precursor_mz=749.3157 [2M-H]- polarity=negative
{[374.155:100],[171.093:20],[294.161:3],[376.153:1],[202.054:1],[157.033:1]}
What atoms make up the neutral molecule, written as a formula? C19H25N3O3S. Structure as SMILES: Cc1ccc(-c2cc(C(=O)NC3CCC(S(C)(=O)=O)CC3)[nH]n2)cc1C. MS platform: Bruker timsTOF Pro 2. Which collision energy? 60 eV. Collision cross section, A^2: 277.0.
